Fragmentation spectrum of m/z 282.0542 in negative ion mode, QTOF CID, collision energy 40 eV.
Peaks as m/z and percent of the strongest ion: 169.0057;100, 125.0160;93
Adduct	[M-H]-
Formula	C13H14ClNO4
Smiles	Cc1ccc(C(=O)N2CCOCC2C(=O)O)cc1Cl
